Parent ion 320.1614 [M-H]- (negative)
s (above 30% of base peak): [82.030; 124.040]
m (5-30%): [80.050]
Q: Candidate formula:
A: C16H23N3O4
Q: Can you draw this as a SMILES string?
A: Cc1cc(O)cc(=O)n1CCC(=O)N1CC2OCCN(C)C2C1
Q: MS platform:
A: Bruker timsTOF Pro 2
Q: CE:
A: 60 eV
Q: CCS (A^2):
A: 172.1
